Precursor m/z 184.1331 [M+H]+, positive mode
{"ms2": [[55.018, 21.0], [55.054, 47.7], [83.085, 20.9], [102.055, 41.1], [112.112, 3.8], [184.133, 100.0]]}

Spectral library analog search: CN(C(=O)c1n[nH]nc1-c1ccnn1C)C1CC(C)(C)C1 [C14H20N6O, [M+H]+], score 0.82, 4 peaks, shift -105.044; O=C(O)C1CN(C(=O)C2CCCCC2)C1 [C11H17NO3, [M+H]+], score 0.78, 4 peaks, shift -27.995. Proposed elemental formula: C10H17NO2. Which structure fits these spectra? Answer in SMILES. O=C(O)C1CN(C2CCCCC2)C1. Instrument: Orbitrap ID-X, MSn scans merged into one pseudo-MS2. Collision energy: merged NCE 20/30/40/60.
